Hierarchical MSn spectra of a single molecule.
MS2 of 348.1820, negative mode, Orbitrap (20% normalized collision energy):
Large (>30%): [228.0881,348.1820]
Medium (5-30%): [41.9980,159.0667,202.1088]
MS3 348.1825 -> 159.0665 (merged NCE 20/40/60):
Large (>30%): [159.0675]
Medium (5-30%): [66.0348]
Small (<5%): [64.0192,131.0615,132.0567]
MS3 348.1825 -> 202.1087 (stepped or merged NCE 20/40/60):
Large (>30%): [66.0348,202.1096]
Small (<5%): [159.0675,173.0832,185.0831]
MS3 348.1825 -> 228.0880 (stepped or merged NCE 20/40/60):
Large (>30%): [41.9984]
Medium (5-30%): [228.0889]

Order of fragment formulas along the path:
C20H22N5O- -(C12H15NO)-> C8H7N4-
C20H22N5O- -(C10H10O)-> C10H12N5-
C20H22N5O- -(C9H12)-> C11H10N5O-
Question: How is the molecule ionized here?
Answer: [M-H]-
Question: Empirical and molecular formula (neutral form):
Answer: C20H23N5O
Question: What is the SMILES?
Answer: CCC(C(=O)NCCNc1ccc(-n2cccc2)nn1)c1ccccc1
